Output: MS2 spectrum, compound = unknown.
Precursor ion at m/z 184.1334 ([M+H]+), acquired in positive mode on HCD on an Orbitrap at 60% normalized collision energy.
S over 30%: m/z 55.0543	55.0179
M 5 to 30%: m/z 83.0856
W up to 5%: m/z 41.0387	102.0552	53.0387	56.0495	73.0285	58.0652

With [M+H]+ as the ion type, we get M = 184.1334 - 1.0073 = 183.1261.
If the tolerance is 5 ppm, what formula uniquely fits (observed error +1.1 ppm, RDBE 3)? C10H17NO2
Interpreting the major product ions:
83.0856 C6H11+, loss of C4H7NO2
55.0543 C4H7+, loss of C6H11NO2
55.0179 C3H3O+, loss of C7H15NO
41.0387 C3H5+, loss of C7H13NO2
We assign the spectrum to 1-cyclohexylazetidine-3-carboxylic acid, formula C10H17NO2, SMILES O=C(O)C1CN(C2CCCCC2)C1.
